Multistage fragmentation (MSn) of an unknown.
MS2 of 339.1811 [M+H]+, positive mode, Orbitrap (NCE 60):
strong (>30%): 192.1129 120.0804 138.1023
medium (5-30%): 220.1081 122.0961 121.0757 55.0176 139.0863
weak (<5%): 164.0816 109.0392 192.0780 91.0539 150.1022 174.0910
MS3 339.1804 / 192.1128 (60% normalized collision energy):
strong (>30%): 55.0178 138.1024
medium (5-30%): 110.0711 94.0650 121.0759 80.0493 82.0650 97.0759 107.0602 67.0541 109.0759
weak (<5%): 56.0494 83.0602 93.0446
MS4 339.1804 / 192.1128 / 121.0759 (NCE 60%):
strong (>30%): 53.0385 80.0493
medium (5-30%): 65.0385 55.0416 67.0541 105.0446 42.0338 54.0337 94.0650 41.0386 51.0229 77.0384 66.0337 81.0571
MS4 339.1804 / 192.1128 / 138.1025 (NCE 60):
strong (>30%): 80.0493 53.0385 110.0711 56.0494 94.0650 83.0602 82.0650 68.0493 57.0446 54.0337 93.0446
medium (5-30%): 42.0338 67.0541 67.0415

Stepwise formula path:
C19H23N4O2+, minus C9H9NO gives C10H14N3O+, minus C3H5NO gives C7H9N2+
C19H23N4O2+, minus C9H9NO gives C10H14N3O+, minus C3H2O gives C7H12N3+
Which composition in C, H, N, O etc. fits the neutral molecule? C19H22N4O2. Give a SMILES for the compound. Cc1ccc(N2CC(C(=O)Nc3c4c(nn3C)CCC4)CC2=O)cc1.
